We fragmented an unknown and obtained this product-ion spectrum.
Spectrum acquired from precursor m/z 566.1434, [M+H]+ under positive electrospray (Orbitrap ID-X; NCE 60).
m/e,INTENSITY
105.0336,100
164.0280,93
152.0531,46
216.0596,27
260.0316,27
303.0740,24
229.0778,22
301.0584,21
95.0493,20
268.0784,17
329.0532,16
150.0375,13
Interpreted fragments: 329.0532 C15H13N4OS2+, 303.0740 C14H15N4S2+, 301.0584 C14H13N4S2+, 216.0596 C11H10N3S+, 164.0280 C7H6N3S+, 152.0531 C8H10NS+, 150.0375 C8H8NS+, 105.0336 C7H5O+. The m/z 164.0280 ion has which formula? C7H6N3S+. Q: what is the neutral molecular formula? C29H23N7O2S2. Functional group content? amide; ketone; aniline nitrogen; benzene ring; piperidine; thiophene; imidazole. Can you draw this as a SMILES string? O=C(c1ccccc1)c1ccc2nc(NC(=O)c3csc(C4CCN(c5ncnc6ccsc56)CC4)n3)[nH]c2c1.
